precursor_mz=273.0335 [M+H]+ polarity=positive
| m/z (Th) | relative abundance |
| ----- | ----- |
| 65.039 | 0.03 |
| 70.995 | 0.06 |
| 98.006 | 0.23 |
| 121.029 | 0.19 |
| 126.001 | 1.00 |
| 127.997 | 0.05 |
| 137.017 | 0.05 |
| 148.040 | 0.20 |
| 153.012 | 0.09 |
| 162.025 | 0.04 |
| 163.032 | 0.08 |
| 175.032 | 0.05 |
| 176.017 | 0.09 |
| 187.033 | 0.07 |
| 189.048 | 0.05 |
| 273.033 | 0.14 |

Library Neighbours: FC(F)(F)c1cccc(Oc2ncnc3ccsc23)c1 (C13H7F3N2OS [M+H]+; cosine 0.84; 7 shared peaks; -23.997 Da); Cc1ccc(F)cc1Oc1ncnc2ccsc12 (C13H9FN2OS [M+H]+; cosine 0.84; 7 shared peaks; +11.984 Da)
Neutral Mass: 272.0256
Formula: C13H8N2O3S
Fragments: 153.012 C6H5N2OS+; 137.017 C6H5N2S+; 121.029 C7H5O2+; 65.039 C5H5+
Smiles: c1nc(Oc2ccc3c(c2)OCO3)c2sccc2n1
Instrument: Bruker timsTOF Pro 2
Collision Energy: 40 eV
Ccs: 159.6
